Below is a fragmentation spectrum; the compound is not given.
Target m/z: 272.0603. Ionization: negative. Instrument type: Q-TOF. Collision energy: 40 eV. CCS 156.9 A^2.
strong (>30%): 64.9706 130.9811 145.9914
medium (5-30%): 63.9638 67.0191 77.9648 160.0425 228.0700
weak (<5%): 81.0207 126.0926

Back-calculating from [M-H]-, 272.0603 + 1.0073 yields a neutral mass of 273.0676 Da.
33 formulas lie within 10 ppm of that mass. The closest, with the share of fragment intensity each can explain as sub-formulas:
C11H15NO5S +1.8 ppm, 100%
C8H16FNO6S -2.4 ppm, 100%
C9H17F2NO2S2 +2.6 ppm, 100%
Tied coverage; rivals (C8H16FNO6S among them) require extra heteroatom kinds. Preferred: C11H15NO5S, +1.8 ppm, RDBE 5.
My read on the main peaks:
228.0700 C10H14NO3S-, loss of carbon dioxide (CO2)
160.0425 C6H10NO2S-, loss of C5H4O3
145.9914 C4H4NO3S-, loss of C7H10O2
130.9811 C4H3O3S-, loss of C7H11NO2
67.0191 C4H3O-, loss of C7H11NO4S
64.9706 HO2S-, loss of C11H13NO3
63.9638 O2S-, loss of C11H14NO3
Substructures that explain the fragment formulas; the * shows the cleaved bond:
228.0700 *C1CC(C)CN(S(=O)(=O)c2ccoc2)C1
160.0425 *C1CC(C)CN(S(*)(=O)=O)C1
145.9914 *N(*)S(=O)(=O)c1ccoc1
130.9811 *S(=O)(=O)c1ccoc1
This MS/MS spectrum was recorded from CC1CC(C(=O)O)CN(S(=O)(=O)c2ccoc2)C1, which has the formula C11H15NO5S.
Can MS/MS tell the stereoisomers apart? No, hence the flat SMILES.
